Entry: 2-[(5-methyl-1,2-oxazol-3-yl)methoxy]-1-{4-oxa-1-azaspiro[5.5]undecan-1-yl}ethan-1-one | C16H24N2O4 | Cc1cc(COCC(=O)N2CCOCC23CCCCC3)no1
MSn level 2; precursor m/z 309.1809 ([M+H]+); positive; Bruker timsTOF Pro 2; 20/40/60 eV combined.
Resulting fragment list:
dominant, 30-100%: m/z 215.103 [C9H15N2O4+]	197.092 [C9H13N2O3+]	96.045 [C5H6NO+]
intermediate, 5-30%: m/z 309.184 [C16H25N2O4+]	112.039 [C5H6NO2+]	102.055 [C4H8NO2+]	95.086 [C7H11+]
minor, 0-5%: m/z 169.098 [C8H13N2O2+]	156.139 [C9H18NO+]	139.087 [C7H11N2O+]	126.056 [C6H8NO2+]	111.040	109.031	100.041 [C4H6NO2+]	93.070 [C7H9+]	86.059 [C4H8NO+]	67.054 [C5H7+]
